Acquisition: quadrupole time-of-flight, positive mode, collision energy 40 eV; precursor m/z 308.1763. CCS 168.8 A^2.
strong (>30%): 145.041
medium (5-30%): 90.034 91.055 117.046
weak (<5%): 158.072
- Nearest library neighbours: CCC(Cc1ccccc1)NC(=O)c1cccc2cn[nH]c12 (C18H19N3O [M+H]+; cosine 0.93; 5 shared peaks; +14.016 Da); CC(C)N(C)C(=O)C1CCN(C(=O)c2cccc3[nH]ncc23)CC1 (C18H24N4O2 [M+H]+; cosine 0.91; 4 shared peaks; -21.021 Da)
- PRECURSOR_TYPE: [M+H]+
- Formula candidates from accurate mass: C19H21N3O (+1.8 ppm), C11H25N5O3S (+3.9 ppm), C12H18FN9 (+6.8 ppm), C15H27ClFNO2 (-7.9 ppm); 17 CHNOPSFCl formulas within 10 ppm
- Which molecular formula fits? C19H21N3O
- Precursor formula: C19H22N3O+
- Putative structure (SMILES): CCC(Cc1ccccc1)N(C)C(=O)c1cccc2cn[nH]c12
